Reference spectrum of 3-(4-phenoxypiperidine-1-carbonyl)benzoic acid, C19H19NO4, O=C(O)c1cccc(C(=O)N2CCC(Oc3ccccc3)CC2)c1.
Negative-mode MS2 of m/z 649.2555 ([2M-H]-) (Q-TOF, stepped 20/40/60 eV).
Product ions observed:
Abundant, over 30% | 324.124 [C19H18NO4-]
Less abundant, 5 to 30% | 93.034 [C6H5O-]
Low abundance, up to 5% | 120.046 [C7H6NO-]
Ion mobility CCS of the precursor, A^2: 262.4
